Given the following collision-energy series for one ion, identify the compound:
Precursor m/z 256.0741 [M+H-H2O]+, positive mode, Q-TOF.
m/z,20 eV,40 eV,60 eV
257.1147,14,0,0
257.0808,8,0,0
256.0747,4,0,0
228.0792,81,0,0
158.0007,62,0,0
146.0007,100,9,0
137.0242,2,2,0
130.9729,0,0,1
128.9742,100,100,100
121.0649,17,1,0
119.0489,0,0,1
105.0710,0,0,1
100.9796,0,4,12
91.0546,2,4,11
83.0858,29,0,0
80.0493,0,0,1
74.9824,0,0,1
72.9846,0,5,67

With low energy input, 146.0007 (C5H5ClNO2+) is the prominent product ion; with high energy input, 128.9742 (C5H2ClO2+) is.
1. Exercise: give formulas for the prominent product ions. 228.0792 C11H15ClNO2+; 158.0007 C6H5ClNO2+; 146.0007 C5H5ClNO2+; 128.9742 C5H2ClO2+; 100.9796 C4H2ClO+; 91.0546 C7H7+; 83.0858 C6H11+; 72.9846 C3H2Cl+
2. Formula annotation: C12H16ClNO4
3. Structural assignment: c1(Cl)ccc(C(=O)NCC(CC)(CC)C(=O)O)o1
